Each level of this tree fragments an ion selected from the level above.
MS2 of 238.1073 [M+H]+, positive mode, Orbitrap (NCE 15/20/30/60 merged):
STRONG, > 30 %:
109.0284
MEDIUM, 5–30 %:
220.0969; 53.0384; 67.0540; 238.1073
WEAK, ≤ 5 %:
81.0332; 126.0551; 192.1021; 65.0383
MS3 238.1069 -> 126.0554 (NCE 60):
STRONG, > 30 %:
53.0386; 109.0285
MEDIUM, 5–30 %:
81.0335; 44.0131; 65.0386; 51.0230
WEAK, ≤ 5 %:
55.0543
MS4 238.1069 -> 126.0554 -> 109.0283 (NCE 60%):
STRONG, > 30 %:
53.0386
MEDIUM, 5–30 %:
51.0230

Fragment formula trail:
C12H16NO4+ -(C6H8O2)-> C6H8NO2+ -(H3N)-> C6H5O2+
FORMULA: C12H15NO4
SMILES: Cc1ccoc1C(=O)NC1CCC(C(=O)O)C1
